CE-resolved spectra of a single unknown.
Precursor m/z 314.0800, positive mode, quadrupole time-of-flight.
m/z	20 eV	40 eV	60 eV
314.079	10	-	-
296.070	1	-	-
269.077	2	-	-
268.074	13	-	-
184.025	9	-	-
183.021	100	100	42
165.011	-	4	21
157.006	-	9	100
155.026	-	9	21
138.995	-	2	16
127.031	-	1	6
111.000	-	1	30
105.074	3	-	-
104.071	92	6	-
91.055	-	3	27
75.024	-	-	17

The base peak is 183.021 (C9H8ClO2+) when the collision energy is low and 157.006 (C7H6ClO2+) when it is high.
adduct: [M+H]+
formula: C14H16ClNO5
smiles: CC(C)(NC(=O)Cc1cc(Cl)c2c(c1)OCCO2)C(=O)O
